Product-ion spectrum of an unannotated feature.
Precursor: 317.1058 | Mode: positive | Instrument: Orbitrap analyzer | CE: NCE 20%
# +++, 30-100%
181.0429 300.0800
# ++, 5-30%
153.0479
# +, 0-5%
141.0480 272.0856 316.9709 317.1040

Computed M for [M+H]+: 317.1058 - 1.0073 = 316.0985
For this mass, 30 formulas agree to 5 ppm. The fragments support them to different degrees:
C12H20ClF3N2S -0.8 ppm, 62%
C14H18ClFN2O3 -1.5 ppm, 98%
C15H16N4O2S -2.8 ppm, 100%
C9H15F3N4O5 -2.9 ppm, 62%
C7H18ClFN8OS -3.7 ppm, 88%
We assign C15H16N4O2S, which fits the MS/MS peaks best (-2.8 ppm; RDBE = 10).
Here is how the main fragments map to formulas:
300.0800 C15H14N3O2S+, loss of ammonia (H3N)
181.0429 C8H9N2OS+, loss of C7H8N2O
153.0479 C7H9N2S+, loss of C8H8N2O2
Substructures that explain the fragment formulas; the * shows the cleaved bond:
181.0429 *C(=O)CSc1nc(C)cc(C)n1
153.0479 *CSc1nc(C)cc(C)n1
These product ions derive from N(C(=O)CSc1nc(C)cc(C)n1)c1oc(C)c(C)c1C#N, molecular formula C15H16N4O2S.
